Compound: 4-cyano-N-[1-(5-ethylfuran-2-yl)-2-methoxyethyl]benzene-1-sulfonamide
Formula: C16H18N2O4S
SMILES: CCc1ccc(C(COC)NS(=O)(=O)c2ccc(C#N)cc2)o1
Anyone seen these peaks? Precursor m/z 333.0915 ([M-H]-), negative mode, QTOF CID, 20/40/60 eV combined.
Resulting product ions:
95.050,0.02
102.035,0.54
117.046,0.05
118.030,0.40
141.046,0.02
158.049,0.04
165.997,0.44
269.131,0.12
333.092,1.00
CCS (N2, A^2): 175.6
